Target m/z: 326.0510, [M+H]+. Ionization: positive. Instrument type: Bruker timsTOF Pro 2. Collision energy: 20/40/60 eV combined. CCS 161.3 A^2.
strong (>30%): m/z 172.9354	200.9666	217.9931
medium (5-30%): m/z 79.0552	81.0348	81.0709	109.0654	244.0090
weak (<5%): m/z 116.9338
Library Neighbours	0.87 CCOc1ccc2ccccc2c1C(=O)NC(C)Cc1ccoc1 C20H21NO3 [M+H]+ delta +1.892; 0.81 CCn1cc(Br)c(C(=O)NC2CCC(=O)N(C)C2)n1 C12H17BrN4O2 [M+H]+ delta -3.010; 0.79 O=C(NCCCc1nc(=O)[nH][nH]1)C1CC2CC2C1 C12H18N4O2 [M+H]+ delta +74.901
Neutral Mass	325.0426
Formula	C13H16BrN3O2
Rdbe	7
Smiles	CCn1cc(Br)c(C(=O)NC(C)Cc2ccco2)n1
